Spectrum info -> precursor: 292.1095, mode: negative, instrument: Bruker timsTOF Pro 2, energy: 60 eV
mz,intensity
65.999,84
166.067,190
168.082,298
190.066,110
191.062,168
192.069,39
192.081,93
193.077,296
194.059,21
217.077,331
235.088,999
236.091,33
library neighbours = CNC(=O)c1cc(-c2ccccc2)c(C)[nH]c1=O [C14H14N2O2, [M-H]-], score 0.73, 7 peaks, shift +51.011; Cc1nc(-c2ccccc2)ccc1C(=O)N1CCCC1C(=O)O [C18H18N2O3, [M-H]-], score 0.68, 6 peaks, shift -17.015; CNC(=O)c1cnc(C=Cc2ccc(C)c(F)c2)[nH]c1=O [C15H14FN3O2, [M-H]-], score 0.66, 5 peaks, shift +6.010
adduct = [M-H]-
candidate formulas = C10H20F4NO2P (0.0 ppm), C9H17ClFN7O (+0.2 ppm), C17H15N3O2 (+1.2 ppm), C9H19N5O4S (+3.4 ppm), C10H20FN5S2 (+8.1 ppm); 27 CHNOPSFCl formulas within 10 ppm
formula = C17H15N3O2
precursor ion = C17H14N3O2-
groups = amide; benzene ring; pyrimidine
smiles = C(C(=O)NC)c1nc2ccc(-c3ccccc3)cc2c(=O)[nH]1
